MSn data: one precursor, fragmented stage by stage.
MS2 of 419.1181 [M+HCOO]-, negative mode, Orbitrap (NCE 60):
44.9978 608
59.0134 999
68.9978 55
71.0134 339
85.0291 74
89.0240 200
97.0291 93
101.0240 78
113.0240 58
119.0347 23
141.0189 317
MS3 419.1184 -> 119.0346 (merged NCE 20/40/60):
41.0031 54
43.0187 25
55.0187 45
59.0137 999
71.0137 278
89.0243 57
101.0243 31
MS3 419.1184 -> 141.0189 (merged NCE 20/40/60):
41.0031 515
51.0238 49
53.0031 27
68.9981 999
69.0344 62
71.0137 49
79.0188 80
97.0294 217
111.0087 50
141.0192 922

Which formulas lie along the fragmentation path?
C17H23O12- -(C13H16O8)-> C4H7O4-
C17H23O12- -(C11H18O8)-> C6H5O4-
1. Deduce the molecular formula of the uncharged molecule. C16H22O10
2. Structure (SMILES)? C=CC1C(OC2OC(CO)C(O)C(O)C2O)OC=C2C(=O)OCCC21O
3. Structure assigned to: Swertiamarin
4. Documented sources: Swertia japonica, Gentiana lutea, Centaurium erythraea, Swertia pseudochinensis and 33 more
